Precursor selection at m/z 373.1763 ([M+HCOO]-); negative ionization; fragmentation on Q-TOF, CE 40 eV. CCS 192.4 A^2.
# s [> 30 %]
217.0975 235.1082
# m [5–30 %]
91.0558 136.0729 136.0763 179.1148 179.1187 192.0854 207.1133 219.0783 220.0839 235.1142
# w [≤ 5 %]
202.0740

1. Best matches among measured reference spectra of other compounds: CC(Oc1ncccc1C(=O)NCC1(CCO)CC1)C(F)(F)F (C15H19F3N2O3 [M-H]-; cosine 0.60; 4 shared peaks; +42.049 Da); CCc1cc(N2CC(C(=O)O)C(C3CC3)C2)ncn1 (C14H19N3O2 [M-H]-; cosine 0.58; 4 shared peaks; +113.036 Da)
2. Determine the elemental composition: C19H24N2O3
3. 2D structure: CC(C)c1cc(C(=O)N(C)CC(O)Cc2ccccc2)cc(O)n1
